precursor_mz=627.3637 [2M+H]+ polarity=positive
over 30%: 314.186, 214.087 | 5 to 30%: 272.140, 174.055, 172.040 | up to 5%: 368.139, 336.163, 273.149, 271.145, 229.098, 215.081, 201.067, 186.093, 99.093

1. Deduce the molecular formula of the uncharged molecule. C18H23N3O2
2. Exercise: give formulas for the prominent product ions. 314.186 C18H24N3O2+; 272.140 C15H18N3O2+; 214.087 C13H12NO2+; 174.055 C10H8NO2+; 172.040 C10H6NO2+
3. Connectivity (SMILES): CCCOc1nc2ccccc2cc1C(=O)N1CCCNCC1
4. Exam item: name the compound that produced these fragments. 3-(1,4-diazepane-1-carbonyl)-2-propoxyquinoline
5. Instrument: Bruker timsTOF Pro 2
6. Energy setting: stepped 20/40/60 eV
7. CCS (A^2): 252.8
